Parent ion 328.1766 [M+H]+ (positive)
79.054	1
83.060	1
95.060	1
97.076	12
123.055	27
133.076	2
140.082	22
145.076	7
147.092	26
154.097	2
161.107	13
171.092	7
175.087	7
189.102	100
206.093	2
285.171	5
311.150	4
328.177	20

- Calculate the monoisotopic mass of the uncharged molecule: 327.1695
- Possible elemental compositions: C17H21N5O2 (-0.6 ppm), C17H29NOS2 (+0.8 ppm), C14H25ClF3N3 (+1.3 ppm), C9H25N7O4S (+1.4 ppm); 14 CHNOPSFCl formulas within 5 ppm
- What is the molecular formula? C17H21N5O2
- SMILES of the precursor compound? Cn1nccc1C12CCC(C1)C2C(=O)NCCc1cnc(=O)[nH]c1
- Which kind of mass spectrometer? Orbitrap ID-X
- Which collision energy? NCE 30%
